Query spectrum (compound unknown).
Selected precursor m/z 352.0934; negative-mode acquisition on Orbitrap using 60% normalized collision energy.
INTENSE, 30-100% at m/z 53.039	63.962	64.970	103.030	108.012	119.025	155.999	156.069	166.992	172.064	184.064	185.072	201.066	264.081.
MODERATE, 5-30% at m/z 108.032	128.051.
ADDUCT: [M-H]-
FORMULA: C13H18F3N3O3S
SMILES: CCC(CC(F)(F)F)C(=O)Nc1ccc(S(=O)(=O)N(C)C)cn1
